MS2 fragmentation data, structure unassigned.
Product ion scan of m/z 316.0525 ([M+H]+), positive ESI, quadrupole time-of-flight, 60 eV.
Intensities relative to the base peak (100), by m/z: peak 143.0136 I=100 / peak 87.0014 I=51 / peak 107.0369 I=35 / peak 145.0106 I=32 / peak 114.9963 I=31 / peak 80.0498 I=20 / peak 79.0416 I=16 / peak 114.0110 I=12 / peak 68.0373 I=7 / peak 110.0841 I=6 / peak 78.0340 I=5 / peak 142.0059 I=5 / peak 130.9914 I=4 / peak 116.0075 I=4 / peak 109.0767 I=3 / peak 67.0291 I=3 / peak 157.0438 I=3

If [M+H]+ is correct, the neutral compound is 316.0525 - 1.0073 = 315.0452 Da.
70 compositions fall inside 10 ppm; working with C12H14ClN3O3S (+2.5 ppm; RDBE 7).
Fragment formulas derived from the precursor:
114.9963 C3H3N2OS+, loss of C9H12ClNO2
114.0110 C5H5ClN+, loss of C7H10N2O3S
87.0014 C2H3N2S+, loss of C10H12ClNO3
80.0498 C5H6N+, loss of C7H9ClN2O3S
79.0416 C5H5N+, loss of C7H10ClN2O3S
Formula C12H14ClN3O3S - structure CC(C)n1cnc(S(=O)(=O)Nc2c(O)cccc2Cl)c1.
